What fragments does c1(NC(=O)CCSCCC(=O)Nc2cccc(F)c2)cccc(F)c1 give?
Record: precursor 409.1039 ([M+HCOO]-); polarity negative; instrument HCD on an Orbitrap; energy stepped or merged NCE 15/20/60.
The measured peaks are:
Mass: 198.0376,110.0402,164.0503,363.0960
Abund: 999,424,107,20
